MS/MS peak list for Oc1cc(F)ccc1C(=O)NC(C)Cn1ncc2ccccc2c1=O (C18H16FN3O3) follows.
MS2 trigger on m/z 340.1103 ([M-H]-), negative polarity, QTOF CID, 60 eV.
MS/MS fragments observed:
# s, 30-100%
145.0413
# m, 5-30%
117.0460,102.0350
# w, 0-5%
136.0203,111.0252,117.0346,127.0302
Collision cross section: 176.9
